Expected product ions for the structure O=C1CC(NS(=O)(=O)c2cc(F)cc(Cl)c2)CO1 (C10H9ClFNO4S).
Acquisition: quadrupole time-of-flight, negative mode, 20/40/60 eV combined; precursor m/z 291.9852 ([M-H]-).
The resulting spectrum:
strong (>30%): 247.996 [C9H8ClFNO2S-] 291.985 [C10H8ClFNO4S-]
medium (5-30%): 128.991 [C6H3ClF-] 144.002 184.033 192.953 [C6H3ClFO2S-] 207.964 [C6H4ClFNO2S-]
Collision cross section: 155.2
